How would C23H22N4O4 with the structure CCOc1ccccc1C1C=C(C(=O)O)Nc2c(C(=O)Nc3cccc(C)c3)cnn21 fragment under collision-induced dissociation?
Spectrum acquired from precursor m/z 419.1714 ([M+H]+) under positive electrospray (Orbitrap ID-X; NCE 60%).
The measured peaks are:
strong (>30%): 149.0231 190.0248 238.0614 147.0439 71.0852 57.0697 131.0490 208.0355
medium (5-30%): 240.0769 160.0503 164.0454 107.0488
